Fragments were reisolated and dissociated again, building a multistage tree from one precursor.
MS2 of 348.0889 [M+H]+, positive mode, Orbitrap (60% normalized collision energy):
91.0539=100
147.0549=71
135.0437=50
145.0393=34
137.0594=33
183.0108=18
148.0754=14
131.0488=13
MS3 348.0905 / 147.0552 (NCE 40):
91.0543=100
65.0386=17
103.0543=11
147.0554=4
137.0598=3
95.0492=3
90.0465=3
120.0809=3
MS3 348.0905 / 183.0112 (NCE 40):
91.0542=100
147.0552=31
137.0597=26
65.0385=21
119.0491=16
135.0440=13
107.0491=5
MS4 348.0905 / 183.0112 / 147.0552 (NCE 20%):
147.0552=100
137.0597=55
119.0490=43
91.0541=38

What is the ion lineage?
C17H18NO5S+, minus C9H11NO2 gives C8H7O3S+
formula: C17H17NO5S
smiles: O=C(O)c1cccc(CCNS(=O)(=O)c2ccc3c(c2)CCO3)c1
